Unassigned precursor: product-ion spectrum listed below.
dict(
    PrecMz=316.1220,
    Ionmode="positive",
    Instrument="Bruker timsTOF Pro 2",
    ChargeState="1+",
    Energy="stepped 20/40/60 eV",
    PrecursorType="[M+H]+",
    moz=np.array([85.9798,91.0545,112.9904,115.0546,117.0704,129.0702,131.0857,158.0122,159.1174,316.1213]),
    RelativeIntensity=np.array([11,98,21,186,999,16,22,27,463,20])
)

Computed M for [M+H]+: 316.1220 - 1.0073 = 315.1147
Of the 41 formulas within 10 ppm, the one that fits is C17H18ClN3O (+2.8 ppm, RDBE 10).
Which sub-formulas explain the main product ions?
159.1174 C12H15+, loss of C5H4ClN3O
117.0704 C9H9+, loss of C8H10ClN3O
115.0546 C9H7+, loss of C8H12ClN3O
91.0545 C7H7+, loss of C10H12ClN3O; benzyl/tropylium
Best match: CC(NC(=O)c1ncncc1Cl)C1CCCc2ccccc21 [C17H18ClN3O]
